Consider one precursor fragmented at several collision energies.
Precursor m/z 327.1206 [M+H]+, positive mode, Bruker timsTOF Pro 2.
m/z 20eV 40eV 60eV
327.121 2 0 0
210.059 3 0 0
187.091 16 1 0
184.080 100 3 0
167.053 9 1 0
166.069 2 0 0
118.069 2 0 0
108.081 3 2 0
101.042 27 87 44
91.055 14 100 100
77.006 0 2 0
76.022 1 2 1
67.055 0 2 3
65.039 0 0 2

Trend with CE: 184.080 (C9H14NOS+) dominant early, 91.055 (C7H7+) dominant late.
Q: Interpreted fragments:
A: 187.091 C8H15N2OS+, 184.080 C9H14NOS+, 101.042 C5H9S+, 91.055 C7H7+
Q: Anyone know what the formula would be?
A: C15H22N2O2S2
Q: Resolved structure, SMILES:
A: O=C(NCCS(=O)Cc1ccccc1)NC1CCCSC1
